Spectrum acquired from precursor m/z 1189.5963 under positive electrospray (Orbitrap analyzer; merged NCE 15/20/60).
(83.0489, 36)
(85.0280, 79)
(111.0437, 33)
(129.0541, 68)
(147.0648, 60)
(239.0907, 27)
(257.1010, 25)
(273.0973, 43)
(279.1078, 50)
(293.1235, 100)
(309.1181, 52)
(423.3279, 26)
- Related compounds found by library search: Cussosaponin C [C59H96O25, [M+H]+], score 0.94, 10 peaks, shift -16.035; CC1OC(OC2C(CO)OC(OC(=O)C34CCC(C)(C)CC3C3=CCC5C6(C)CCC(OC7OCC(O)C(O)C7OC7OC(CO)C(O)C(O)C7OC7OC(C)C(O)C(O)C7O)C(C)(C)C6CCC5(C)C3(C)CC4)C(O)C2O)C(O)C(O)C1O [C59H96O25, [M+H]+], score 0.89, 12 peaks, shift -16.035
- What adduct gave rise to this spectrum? [M+H]+
- exact_mass_neutral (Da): 1188.5928
- Elemental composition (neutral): C58H92O25
- Into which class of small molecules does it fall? Prenol lipids
- Biosynthetic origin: Terpenoids; Triterpenoids; Oleanane triterpenoids
- Name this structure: ciwujianoside B
- Give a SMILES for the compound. OC1C(C)OC(OC2C(OC3CCC4(C)C(CCC5(C)C4CC=C4C6CC(=C)CCC6(C(=O)OC6OC(COC7OC(CO)C(OC8OC(C)C(O)C(O)C8O)C(O)C7O)C(O)C(O)C6O)CCC45C)C3(C)C)OCC(O)C2O)C(O)C1O
- Usual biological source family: Araliaceae
